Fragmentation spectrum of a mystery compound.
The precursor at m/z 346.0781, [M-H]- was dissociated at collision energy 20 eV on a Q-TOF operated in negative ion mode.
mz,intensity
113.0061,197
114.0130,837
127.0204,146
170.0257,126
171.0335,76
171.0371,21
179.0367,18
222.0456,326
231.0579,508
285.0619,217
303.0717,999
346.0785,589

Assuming [M-H]-, what neutral mass results? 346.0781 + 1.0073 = 347.0854 Da.
83 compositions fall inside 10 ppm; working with C15H14FN5O2S (+0.4 ppm; RDBE 11).
Major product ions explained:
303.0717 C14H12FN4OS-, loss of isocyanic acid (CHNO)
285.0619 C14H10FN4S-, loss of CH3NO2
222.0456 C8H8N5OS-, loss of C7H5FO
114.0130 C3H4N3S-, loss of C12H9FN2O2
For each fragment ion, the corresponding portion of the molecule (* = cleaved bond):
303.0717 *Cn1c(C)nnc1SCc1ncc(-c2cccc(F)c2)o1
114.0130 *Sc1nnc(C)n1*
With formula C15H14FN5O2S, the structure that explains the spectrum is Cc1nnc(SCc2ncc(-c3cccc(F)c3)o2)n1CC(N)=O.
